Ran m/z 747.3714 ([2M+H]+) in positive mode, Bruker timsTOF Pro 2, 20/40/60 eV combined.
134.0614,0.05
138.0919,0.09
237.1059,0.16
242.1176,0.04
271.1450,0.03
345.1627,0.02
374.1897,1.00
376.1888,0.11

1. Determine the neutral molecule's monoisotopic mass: 373.1824
2. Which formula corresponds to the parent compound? C20H27N3O2S
3. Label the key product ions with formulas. 374.1897 C20H28N3O2S+; 242.1176 C15H16NO2+; 237.1059 C12H17N2OS+; 138.0919 C8H12NO+; 134.0614 C8H8NO+
4. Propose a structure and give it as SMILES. Cc1c(NC(=O)C2CC23CCNCC3)cccc1C(=O)N1CCSCC1
